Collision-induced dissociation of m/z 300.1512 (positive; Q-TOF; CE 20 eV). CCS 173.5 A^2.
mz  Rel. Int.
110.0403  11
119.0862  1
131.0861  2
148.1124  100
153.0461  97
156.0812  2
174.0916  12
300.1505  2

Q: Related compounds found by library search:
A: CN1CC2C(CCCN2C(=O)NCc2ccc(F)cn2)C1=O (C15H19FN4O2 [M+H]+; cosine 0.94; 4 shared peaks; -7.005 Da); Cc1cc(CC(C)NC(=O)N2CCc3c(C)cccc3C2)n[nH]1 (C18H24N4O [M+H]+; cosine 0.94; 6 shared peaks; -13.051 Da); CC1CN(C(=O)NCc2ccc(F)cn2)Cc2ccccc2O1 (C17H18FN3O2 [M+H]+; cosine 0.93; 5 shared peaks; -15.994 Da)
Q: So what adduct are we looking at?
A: [M+H]+
Q: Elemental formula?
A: C17H18FN3O
Q: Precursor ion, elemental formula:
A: C17H19FN3O+
Q: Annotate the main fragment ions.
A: 174.0916 C11H12NO+; 153.0461 C7H6FN2O+; 148.1124 C10H14N+; 110.0403 C6H5FN+
Q: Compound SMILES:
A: c1(C)ccc2c(c1)CCN(C(=O)NCc1ncccc1F)C2
Q: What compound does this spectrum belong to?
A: N-[(3-fluoropyridin-2-yl)methyl]-6-methyl-1,2,3,4-tetrahydroisoquinoline-2-carboxamide
